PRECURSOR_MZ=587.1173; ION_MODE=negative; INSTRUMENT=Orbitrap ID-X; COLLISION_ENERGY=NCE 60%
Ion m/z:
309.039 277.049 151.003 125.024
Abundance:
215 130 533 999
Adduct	[M+HCOO]-
Formula	C30H22O10
Smiles	O=C1c2c(O)cc(O)cc2OC(c2ccc(O)cc2)C1C1C(=O)c2c(O)cc(O)cc2OC1c1ccc(O)cc1
Main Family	Thymelaeaceae
